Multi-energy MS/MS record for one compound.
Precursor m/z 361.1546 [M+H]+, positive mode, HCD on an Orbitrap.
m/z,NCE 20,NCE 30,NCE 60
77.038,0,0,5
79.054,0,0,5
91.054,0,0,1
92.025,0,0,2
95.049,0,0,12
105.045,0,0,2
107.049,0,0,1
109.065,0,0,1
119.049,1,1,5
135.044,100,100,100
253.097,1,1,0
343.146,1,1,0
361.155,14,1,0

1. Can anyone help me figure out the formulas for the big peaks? 135.044 C8H7O2+, 95.049 C6H7O+
2. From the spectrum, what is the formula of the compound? C22H20N2O3
3. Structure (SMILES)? N(C(=O)c1ccccc1OC)c1cccc(NC(=O)c2cccc(C)c2)c1
